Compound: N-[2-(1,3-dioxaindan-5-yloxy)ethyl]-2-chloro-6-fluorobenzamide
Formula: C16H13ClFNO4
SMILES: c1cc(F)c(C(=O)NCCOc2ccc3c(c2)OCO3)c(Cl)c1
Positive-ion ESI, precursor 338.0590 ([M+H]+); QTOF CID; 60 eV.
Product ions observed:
108.9848 (8)  128.9907 (41)[C6H3ClF+]  156.9859 (100)[C7H3ClFO+]
Collision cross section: 173.6
